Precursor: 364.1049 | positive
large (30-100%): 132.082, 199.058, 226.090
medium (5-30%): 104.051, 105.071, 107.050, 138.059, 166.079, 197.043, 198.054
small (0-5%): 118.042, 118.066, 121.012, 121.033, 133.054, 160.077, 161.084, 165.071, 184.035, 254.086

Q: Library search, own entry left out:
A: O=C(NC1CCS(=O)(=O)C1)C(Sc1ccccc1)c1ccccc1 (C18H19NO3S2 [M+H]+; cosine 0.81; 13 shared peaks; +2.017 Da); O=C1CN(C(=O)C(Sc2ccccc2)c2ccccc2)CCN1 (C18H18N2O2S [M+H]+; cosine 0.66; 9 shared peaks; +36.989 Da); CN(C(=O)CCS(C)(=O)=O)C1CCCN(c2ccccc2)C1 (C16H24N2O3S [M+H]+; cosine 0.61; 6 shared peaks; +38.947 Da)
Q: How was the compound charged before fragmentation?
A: [M+H]+
Q: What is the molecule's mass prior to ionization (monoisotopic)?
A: 363.0963
Q: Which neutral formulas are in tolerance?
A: C12H27Cl2N3OS2 (+1.0 ppm), C11H23Cl2N3O6 (+3.4 ppm), C18H21NO3S2 (+3.7 ppm), C15H17ClF3N3O2 (+4.1 ppm); 103 CHNOPSFCl formulas within 10 ppm
Q: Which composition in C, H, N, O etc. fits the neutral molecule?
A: C18H21NO3S2
Q: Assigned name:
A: N-[2-(ethanesulfonyl)ethyl]-2-phenyl-2-(phenylsulfanyl)acetamide
Q: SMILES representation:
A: CCS(=O)(=O)CCNC(=O)C(Sc1ccccc1)c1ccccc1
Q: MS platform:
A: Bruker timsTOF Pro 2
Q: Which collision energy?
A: 40 eV
Q: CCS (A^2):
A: 182.1
